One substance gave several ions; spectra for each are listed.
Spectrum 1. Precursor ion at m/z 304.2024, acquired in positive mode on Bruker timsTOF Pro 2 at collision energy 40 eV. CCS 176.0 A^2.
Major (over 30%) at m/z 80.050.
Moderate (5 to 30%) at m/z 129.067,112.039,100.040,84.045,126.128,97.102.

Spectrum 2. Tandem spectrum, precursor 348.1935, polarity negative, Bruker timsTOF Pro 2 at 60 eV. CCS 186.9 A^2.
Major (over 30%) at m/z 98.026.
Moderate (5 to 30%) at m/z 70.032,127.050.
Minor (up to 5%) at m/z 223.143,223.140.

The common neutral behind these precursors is 303.1951 from 304.2024 as [M+H]+; 303.1953 from 348.1935 as [M+HCOO]-.
Formula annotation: C17H25N3O2
Label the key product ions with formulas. from the [M+HCOO]- precursor, 127.050 C5H7N2O2-, 98.026 C4H4NO2-, 70.032 C3H4NO-
Report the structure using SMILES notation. [nH]1cccc1CNC(=O)C1CC(=O)N(C2CCCCCC2)C1
